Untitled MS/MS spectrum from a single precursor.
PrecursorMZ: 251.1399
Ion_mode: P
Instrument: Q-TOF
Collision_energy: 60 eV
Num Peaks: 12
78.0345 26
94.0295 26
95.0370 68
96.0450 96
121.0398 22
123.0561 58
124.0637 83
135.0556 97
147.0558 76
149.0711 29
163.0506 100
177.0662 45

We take [M+H]+, so the intact neutral weighs 251.1399 - 1.0073 = 250.1326 Da.
Exam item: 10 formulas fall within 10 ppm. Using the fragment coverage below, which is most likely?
C13H18N2O3 +3.5 ppm, 100%
C8H19ClN6O +6.9 ppm, 41%
C7H19N6O2P +7.6 ppm, 68%
Record: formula C13H18N2O3; mass accuracy +3.5 ppm; RDBE 6; chosen by fragment support.
Product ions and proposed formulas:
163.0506 C8H7N2O2+, loss of C5H12O
147.0558 C8H7N2O+, loss of C5H12O2
135.0556 C7H7N2O+, loss of C6H12O2
124.0637 C6H8N2O+, loss of C7H11O2
96.0450 C5H6NO+, loss of C8H13NO2
Bond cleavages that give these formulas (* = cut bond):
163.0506 *C(=O)N(C)c1ncccc1OC
135.0556 *N(C)c1ncccc1OC
96.0450 *Oc1cccnc1*
Everything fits COc1cccnc1N(C)C(=O)C1CCCCO1, a C13H18N2O3 molecule.
